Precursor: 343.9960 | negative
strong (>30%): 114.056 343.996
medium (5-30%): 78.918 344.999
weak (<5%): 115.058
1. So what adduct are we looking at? [M-H]-
2. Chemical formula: C13H16BrNO3S
3. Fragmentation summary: 114.056 C5H8NO2-; 78.918 Br-
4. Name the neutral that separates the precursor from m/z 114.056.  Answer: C8H7BrOS
5. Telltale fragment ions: 78.918 = bromide
6. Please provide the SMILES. O=C(O)C1CCCN1C(=O)CCCc1ccc(Br)s1
7. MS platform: Bruker timsTOF Pro 2
8. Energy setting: 20 eV
9. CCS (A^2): 171.7
